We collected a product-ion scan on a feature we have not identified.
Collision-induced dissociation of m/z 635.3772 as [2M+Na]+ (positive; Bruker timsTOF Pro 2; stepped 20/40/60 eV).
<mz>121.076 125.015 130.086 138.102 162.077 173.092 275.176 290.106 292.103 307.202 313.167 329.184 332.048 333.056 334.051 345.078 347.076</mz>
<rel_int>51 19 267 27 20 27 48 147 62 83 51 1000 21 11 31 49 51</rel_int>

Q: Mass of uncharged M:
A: 306.1943
Q: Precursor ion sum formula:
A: C34H52N4NaO6+
Q: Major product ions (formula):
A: 329.184 C17H26N2NaO3+, 275.176 C16H23N2O2+, 130.086 C6H12NO2+, 121.076 C7H9N2+
Q: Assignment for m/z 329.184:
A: C17H26N2NaO3+
Q: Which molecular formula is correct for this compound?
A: C17H26N2O3
Q: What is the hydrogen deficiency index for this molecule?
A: 6
Q: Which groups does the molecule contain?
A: methoxy, urea, benzene ring, morpholine
Q: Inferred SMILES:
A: COCc1ccccc1CNC(=O)N1CC(C)OC(C)(C)C1
